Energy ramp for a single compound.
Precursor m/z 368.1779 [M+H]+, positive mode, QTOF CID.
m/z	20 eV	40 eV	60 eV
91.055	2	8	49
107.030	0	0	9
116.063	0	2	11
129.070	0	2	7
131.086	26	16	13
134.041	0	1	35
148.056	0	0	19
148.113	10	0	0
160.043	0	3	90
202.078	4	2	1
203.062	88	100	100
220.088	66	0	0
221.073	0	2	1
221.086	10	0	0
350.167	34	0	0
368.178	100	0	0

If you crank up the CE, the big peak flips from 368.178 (C21H23FN3O2+) to 203.062 (C11H8FN2O+).
Key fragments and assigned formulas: 350.167 C21H21FN3O+; 220.088 C11H11FN3O+; 203.062 C11H8FN2O+; 160.043 C9H5FN2+; 148.113 C10H14N+; 131.086 C10H11+; 91.055 C7H7+. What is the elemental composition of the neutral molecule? C21H22FN3O2. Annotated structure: Cc1cc(C(=O)NC(CCO)Cc2ccccc2)nn1-c1ccc(F)cc1.
